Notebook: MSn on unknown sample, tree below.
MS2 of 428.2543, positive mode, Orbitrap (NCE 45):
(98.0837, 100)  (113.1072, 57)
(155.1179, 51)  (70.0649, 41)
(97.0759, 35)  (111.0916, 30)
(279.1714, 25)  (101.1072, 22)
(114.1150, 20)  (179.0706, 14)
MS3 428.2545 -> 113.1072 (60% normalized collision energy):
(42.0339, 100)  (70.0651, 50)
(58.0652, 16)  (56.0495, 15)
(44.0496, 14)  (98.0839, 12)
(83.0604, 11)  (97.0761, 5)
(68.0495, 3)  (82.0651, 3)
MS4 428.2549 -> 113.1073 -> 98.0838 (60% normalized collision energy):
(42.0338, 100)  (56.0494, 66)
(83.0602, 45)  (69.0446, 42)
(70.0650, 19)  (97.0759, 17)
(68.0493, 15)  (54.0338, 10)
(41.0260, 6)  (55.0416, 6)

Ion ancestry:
C24H34N3O4+ -(C18H21NO4)-> C6H13N2+ -(CH3)-> C5H10N2+
- Adduct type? [M+H]+
- Which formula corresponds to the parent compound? C24H33N3O4
- Top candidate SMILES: COc1ccccc1OCC(O)CN1CCN(CC(=O)Nc2c(C)cccc2C)CC1
- Name: ranolazine
